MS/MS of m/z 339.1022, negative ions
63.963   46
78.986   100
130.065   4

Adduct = [M+HCOO]-
Neutral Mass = 294.1038
Formula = C14H18N2O3S
Precursor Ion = C15H19N2O5S-
Smiles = O=C(NC1CCS(=O)(=O)C1)NC1CCc2ccccc21
Instrument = Bruker timsTOF Pro 2
Collision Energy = 60 eV
Ccs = 181.4
